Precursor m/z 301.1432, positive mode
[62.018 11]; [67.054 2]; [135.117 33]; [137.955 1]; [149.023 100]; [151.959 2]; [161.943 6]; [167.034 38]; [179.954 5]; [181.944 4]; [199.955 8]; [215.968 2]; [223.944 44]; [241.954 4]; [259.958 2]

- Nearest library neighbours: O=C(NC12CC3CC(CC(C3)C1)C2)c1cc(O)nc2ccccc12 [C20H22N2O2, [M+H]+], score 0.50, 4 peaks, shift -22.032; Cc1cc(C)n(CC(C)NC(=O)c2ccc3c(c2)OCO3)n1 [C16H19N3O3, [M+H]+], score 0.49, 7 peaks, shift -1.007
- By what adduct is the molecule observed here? [M+H]+
- Formulas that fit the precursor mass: C18H20O4 (-0.8 ppm), C9H22FN4O4P (-1.2 ppm), C12H26Cl2N2O2 (-4.0 ppm); 19 CHNOPSFCl formulas within 5 ppm
- Deduce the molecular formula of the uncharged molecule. C18H20O4
- Fragment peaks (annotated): 167.034 C8H7O4+, 149.023 C8H5O3+, 135.117 C10H15+
- What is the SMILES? O=C(O)c1ccccc1C(=O)OC1CC2CC1C1CCCC21
- Which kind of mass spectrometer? Orbitrap ID-X
- Energy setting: 20% (normalized)
